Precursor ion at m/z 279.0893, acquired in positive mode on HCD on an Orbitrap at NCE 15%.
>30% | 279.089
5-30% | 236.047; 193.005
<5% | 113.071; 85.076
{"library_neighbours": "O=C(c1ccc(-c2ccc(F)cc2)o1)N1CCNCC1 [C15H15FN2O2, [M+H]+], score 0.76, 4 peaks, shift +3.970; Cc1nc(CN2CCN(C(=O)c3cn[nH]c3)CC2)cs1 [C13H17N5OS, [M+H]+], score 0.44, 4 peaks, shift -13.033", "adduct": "[M+H]+", "formula": "C14H15ClN2O2", "smiles": "Cc1c(C(=O)N2CCNCC2)oc2c(Cl)cccc12"}
